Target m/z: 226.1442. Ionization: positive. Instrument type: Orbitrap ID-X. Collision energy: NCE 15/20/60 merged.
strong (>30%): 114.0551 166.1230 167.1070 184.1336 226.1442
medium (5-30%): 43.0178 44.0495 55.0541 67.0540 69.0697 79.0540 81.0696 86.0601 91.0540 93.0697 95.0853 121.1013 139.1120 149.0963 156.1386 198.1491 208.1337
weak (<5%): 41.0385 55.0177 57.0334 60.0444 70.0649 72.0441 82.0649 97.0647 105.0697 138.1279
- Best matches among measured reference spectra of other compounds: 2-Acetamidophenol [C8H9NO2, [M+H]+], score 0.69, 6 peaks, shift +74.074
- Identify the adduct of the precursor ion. [M+H-H2O]+
- Which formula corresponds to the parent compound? C12H21NO4
- Unsaturation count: 3
- Propose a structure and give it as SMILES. CC(=O)NC(C)C(=O)CCCCC(C)C(=O)O
